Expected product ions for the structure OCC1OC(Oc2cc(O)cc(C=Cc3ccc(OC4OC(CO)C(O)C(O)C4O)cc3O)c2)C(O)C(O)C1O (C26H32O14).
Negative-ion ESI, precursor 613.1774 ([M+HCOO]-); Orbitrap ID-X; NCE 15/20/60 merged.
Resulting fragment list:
175.0757   14; 181.0651   7; 199.0758   18; 201.0549   10; 225.0549   21; 243.0655   100; 405.1196   10; 567.1727   16
